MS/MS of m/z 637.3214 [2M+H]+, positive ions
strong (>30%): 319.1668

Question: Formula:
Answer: C17H22N2O4
Question: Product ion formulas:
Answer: 319.1668 C17H23N2O4+
Question: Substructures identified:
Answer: amide; lactam; benzene ring
Question: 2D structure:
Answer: O=C(NCCOc1cccc2c1OC(C)(C)C2)C1CCC(=O)N1
Question: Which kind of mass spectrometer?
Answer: Bruker timsTOF Pro 2
Question: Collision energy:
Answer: 20 eV
Question: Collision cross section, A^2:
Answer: 235.3
